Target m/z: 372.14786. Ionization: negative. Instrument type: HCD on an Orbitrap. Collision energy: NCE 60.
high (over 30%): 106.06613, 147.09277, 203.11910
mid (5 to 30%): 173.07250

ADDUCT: [M+Cl]-
CANDIDATE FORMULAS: C15H24ClN7 (+0.9 ppm), C12H24F5N3O2 (-1.2 ppm), C20H23N3O2 (-1.7 ppm), C13H28FN5S2 (+4.3 ppm); 15 CHNOPSFCl formulas within 5 ppm
FORMULA: C20H23N3O2
PRECURSOR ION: C20H23ClN3O2-
SMILES: CCC(=O)N1CCCc2ccc(NC(=O)Nc3cccc(C)c3)cc21
